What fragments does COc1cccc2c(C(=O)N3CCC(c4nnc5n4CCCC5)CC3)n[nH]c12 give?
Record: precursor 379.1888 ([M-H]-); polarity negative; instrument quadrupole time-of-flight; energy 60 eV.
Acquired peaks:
103.0190[13] 104.0270[13] [C5H2N3-] 104.0380[4] [C6H4N2-] 105.0222[37] 131.0125[4] 131.0365[12] 132.0328[100] 145.0410[26] [C8H5N2O-]
158.0462[20] 159.0195[7] [C8H3N2O2-] 159.0563[17] [C9H7N2O-] 160.0273[7] 160.0509[10] [C8H6N3O-] 186.0670[5] [C10H8N3O-] 200.0443[4] 215.0701[7]
306.1367[6] [C17H16N5O-] 308.1154[6] [C16H14N5O2-] 363.1563[6] [C19H19N6O2-] 364.1654[19] [C19H20N6O2-]
